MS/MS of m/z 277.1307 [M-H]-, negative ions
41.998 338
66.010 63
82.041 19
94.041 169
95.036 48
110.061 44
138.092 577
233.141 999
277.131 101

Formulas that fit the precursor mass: C13H18N4O3 (+0.3 ppm), C11H20F2N4S (+1.1 ppm), C10H19FN4O4 (-3.8 ppm), C8H18F4N4O2 (+5.0 ppm); 6 CHNOPSFCl formulas within 5 ppm. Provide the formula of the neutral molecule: C13H18N4O3. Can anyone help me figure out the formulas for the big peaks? 233.141 C12H17N4O-, 138.092 C8H12NO-, 94.041 C4H4N3-, 66.010 C2N3-, 41.998 CNO-. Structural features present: carboxylic acid, amide. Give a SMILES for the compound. Cn1ncc(CNC(=O)C2(C(=O)O)CC3(CCC3)C2)n1. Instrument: Orbitrap ID-X. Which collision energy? NCE 15/20/60 merged.
